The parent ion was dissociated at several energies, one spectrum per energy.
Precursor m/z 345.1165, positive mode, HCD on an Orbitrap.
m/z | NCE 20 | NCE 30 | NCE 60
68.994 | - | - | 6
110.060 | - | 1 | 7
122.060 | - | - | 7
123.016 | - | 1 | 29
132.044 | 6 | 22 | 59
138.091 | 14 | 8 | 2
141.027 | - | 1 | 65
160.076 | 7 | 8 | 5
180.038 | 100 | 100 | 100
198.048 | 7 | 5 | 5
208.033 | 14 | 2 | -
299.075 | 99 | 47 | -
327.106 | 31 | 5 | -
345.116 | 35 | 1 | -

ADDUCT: [M+H]+
FORMULA: C14H15F3N4O3
SMILES: CCOc1ccccc1NC(=O)Cn1nc(C(F)(F)F)n(C)c1=O
